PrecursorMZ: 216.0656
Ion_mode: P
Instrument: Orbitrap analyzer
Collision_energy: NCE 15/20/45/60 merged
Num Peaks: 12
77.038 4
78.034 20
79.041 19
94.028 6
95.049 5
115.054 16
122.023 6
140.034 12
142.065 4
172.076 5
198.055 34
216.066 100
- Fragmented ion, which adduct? [M+H]+
- Which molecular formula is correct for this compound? C12H9NO3
- Translate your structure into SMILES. O=C(O)c1ccncc1Oc1ccccc1
- Proper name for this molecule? 3-phenoxypyridine-4-carboxylic acid
